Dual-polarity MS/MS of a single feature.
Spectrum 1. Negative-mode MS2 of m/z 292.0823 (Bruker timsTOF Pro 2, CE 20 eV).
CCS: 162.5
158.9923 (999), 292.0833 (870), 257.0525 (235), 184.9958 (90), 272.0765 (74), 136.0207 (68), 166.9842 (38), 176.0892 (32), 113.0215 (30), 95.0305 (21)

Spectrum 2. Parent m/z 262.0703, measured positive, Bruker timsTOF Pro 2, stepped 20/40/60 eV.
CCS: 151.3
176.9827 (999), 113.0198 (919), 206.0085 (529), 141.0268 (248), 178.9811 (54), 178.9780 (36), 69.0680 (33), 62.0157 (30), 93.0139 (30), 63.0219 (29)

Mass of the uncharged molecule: 293.0896 from 292.0823 as [M-H]-; 293.0892 from 262.0703 as [M+H-CH3OH]+.
FORMULA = C12H17F2NO3S
FRAGMENTS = from the [M-H]- precursor, 272.0765 C12H15FNO3S-; 257.0525 C11H12FNO3S-; 184.9958 C7H4FNO2S-; 166.9842 C7H2FNOS-; 158.9923 C6H4FO2S-
SMILES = COC(CNS(=O)(=O)c1cccc(F)c1F)C(C)C
